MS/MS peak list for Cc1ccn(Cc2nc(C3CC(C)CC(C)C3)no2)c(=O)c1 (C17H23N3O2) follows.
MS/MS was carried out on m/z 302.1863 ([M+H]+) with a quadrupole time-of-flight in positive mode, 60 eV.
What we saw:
mz,intensity,formula
77.0394,55,
78.0350,61,C5H4N+
92.0503,327,C6H6N+
93.0583,174,C6H7N+
94.0659,999,C6H8N+
119.0863,31,
122.0608,143,C7H8NO+
